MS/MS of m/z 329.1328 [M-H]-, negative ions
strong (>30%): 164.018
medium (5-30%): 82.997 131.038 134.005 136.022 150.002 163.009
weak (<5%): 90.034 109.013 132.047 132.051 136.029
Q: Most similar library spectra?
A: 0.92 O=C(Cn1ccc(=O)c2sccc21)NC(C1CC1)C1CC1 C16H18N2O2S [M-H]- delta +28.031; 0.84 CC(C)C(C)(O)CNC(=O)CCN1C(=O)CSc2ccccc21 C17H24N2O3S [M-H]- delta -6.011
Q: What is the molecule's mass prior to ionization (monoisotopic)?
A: 330.1402
Q: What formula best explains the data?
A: C18H22N2O2S
Q: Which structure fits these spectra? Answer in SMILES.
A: CC(NC(=O)Cn1ccc(=O)c2sccc21)C1CC2CCC1C2
Q: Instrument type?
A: Bruker timsTOF Pro 2
Q: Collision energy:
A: 40 eV
Q: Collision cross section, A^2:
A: 180.1
